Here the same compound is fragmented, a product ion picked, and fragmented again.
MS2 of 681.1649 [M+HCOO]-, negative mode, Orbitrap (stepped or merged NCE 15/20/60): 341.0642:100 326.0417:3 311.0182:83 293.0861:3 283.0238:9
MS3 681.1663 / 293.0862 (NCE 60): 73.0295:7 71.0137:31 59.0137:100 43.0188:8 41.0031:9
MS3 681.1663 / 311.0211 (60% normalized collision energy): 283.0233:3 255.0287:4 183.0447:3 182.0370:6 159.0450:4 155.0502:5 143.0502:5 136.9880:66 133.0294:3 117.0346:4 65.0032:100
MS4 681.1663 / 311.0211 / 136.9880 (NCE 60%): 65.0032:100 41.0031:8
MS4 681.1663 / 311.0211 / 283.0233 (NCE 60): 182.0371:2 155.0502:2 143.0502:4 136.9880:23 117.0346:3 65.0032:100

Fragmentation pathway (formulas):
C30H33O18-, minus C19H16O9 gives C11H17O9-
1. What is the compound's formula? C29H32O16
2. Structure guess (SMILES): COc1c(OC2OC(COC3OCC(O)(CO)C3O)C(O)C(O)C2O)cc2occ(-c3ccc4c(c3)OCO4)c(=O)c2c1OC
